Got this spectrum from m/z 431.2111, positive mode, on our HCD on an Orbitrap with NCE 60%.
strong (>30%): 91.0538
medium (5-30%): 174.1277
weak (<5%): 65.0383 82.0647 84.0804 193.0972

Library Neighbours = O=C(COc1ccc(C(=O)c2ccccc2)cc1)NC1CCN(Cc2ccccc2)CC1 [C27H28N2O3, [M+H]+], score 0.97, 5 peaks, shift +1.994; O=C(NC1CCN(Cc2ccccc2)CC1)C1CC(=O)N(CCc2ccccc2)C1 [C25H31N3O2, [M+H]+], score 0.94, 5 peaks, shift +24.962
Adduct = [M+H]+
Formula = C22H30N4O3S
Fragments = 174.1277 C12H16N+, 91.0538 C7H7+, 84.0804 C5H10N+, 82.0647 C5H8N+
Diagnostic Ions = 91.0538 = benzyl/tropylium; 84.0804 = tetrahydropyridinium (piperidine type)
Smiles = c1c(S(=O)(=O)NC2CCN(Cc3ccccc3)CC2)cn2c1C(=O)N(CC)CCC2
Name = N-(1-BENZYLPIPERIDIN-4-YL)-2-ETHYL-1-OXO-1H,2H,3H,4H,5H-PYRROLO[1,2-A][1,4]DIAZEPINE-8-SULFONAMIDE
